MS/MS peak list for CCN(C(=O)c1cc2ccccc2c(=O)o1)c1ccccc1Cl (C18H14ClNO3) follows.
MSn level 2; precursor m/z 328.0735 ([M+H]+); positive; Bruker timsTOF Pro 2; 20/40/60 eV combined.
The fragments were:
# +++ (>30%)
89.039 145.029 [C9H5O2+] 328.074 [C18H15ClNO3+]
# ++ (5-30%)
117.034 [C8H5O+] 173.024 [C10H5O3+]
# + (<5%)
154.043 [C8H9ClN+]
